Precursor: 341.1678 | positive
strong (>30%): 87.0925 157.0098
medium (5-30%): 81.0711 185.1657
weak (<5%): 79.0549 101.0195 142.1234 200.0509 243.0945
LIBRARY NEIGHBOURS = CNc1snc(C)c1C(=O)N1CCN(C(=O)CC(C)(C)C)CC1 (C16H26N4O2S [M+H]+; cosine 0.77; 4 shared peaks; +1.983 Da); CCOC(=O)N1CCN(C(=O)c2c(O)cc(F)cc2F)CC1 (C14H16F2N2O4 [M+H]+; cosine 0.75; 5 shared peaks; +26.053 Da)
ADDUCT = [M+H]+
NEUTRAL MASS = 340.1598
FORMULA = C17H22F2N2O3
NAME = 1-[4-(2,4-difluoro-6-hydroxybenzoyl)piperazin-1-yl]-4-methylpentan-1-one
SMILES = CC(C)CCC(=O)N1CCN(C(=O)c2c(O)cc(F)cc2F)CC1
INSTRUMENT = Bruker timsTOF Pro 2
COLLISION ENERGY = 40 eV
